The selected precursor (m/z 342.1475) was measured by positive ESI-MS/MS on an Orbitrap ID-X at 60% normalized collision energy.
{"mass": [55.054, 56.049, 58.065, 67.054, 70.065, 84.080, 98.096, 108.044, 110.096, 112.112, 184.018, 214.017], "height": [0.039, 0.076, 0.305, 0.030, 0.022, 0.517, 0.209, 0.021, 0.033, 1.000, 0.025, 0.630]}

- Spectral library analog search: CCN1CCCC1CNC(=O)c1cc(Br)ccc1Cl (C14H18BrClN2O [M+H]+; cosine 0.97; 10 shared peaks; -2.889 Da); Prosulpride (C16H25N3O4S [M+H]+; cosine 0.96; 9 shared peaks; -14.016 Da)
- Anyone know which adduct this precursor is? [M+H]+
- Candidate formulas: C14H25ClFNO5 (-0.9 ppm), C10H21ClF5N5 (-1.0 ppm), C15H23N3O4S (-2.1 ppm), C15H21ClFN5O (-4.8 ppm); 27 CHNOPSFCl formulas within 5 ppm
- Suggest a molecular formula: C15H23N3O4S
- Do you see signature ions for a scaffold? 70.065 = pyrrolinium (proline/pyrrolidine immonium)
- Translate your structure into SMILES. CCN1CCCC1CNC(=O)c1cc(S(N)(=O)=O)ccc1OC
- What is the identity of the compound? Levosulpiride
